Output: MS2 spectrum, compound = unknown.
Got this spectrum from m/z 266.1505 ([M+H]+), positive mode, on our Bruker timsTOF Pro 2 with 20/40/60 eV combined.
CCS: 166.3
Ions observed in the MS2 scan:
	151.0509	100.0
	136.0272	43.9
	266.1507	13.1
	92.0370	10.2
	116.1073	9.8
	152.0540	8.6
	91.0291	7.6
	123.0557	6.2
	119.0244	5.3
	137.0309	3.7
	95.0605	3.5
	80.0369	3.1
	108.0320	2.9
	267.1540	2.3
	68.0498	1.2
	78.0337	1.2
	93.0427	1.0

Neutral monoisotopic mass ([M+H]+): 266.1505 - 1.0073 = 265.1432 Da
The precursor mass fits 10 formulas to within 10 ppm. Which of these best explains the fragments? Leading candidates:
C13H19N3O3 +2.2 ppm, 93%
C8H20ClN7O +5.4 ppm, 53%
C7H20N7O2P +6.1 ppm, 29%
Highest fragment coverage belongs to C13H19N3O3, which deviates by +2.2 ppm and has RDBE 6.
Diagnostic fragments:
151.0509 C7H7N2O2+, loss of C6H13NO
136.0272 C6H4N2O2+, loss of C7H16NO
123.0557 C6H7N2O+, loss of C7H13NO2
119.0244 C6H3N2O+, loss of C7H17NO2
116.1073 C6H14NO+, loss of C7H6N2O2
92.0370 C5H4N2+, loss of C8H16NO3
91.0291 C5H3N2+, loss of C8H17NO3
Fragment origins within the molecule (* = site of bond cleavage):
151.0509 *C(=O)Nc1cccnc1OC
136.0272 *Oc1ncccc1NC(*)=O
123.0557 *Nc1cccnc1OC
119.0244 *C(=O)Nc1cccnc1*
The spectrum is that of 2-ethyl-N-(2-methoxypyridin-3-yl)morpholine-4-carboxamide, C13H19N3O3, SMILES CCC1CN(C(=O)Nc2cccnc2OC)CCO1.
